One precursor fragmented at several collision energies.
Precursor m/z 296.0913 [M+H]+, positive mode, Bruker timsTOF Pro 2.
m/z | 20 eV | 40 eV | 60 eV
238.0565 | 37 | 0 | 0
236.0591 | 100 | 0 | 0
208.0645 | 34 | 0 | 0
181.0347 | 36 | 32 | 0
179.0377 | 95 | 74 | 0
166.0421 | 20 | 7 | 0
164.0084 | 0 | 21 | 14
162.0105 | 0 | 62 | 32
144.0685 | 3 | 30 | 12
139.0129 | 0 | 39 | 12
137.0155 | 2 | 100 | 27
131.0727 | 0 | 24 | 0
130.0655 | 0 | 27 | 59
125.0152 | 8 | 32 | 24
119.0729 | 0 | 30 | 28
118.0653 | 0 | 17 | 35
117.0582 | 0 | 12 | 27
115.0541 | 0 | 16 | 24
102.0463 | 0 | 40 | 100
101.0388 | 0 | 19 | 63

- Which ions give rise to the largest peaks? 166.0421 C9H9ClN+; 162.0105 C9H5ClN+; 137.0155 C8H6Cl+; 131.0727 C9H9N+; 130.0655 C9H8N+; 125.0152 C7H6Cl+; 119.0729 C8H9N+; 118.0653 C8H8N+
- Formula: C12H14ClN5O2
- Structure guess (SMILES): COC(CNC(=O)Cn1cnnn1)c1cccc(Cl)c1
- What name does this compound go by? N-[2-(3-chlorophenyl)-2-methoxyethyl]-2-(1H-1,2,3,4-tetrazol-1-yl)acetamide
